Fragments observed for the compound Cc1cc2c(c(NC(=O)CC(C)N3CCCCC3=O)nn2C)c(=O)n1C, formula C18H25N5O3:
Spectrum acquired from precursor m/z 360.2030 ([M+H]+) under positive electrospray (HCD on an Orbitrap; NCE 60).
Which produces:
+++ [30-100%]: m/z 69.0332 / 98.0961 / 100.0753 / 126.0909 / 193.1081
++ [5-30%]: m/z 243.1240
+ [0-5%]: m/z 56.0493 / 58.0649 / 82.0648 / 168.1018 / 178.0848 / 219.1239 / 228.1006
